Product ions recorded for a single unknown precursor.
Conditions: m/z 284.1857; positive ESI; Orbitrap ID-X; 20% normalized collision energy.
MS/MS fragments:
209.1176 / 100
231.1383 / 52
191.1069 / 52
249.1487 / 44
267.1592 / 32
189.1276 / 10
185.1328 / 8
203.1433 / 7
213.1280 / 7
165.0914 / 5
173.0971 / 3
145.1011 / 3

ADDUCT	[M+NH4]+
FORMULA	C15H22O4
SMILES	OC1CCC2(C)CCC(C(=C)C(=O)O)CC12C(C)=O
NAME	Cyperanic acid
MAIN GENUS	Dittrichia
